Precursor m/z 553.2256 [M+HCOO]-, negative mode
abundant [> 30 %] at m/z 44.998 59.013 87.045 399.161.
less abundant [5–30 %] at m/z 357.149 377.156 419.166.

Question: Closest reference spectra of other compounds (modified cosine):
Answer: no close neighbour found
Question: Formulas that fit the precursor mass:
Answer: C27H34F2O7 (+0.3 ppm), C15H35ClF2N10O3S (+0.6 ppm), C22H35ClF2N4O5 (+2.0 ppm), C23H36N6O3S2 (-3.2 ppm), C21H36ClF2N6O2P (-3.9 ppm); 155 CHNOPSFCl formulas within 5 ppm
Question: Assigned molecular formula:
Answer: C27H34F2O7
Question: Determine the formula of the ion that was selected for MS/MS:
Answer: C28H35F2O9-
Question: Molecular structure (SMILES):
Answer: CCCC(=O)OC1(C(=O)COC(C)=O)CCC2C3CC(F)C4=CC(=O)C=CC4(C)C3(F)C(O)CC21C
Question: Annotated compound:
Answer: difluprednate
Question: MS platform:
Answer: Orbitrap ID-X
Question: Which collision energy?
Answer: NCE 20
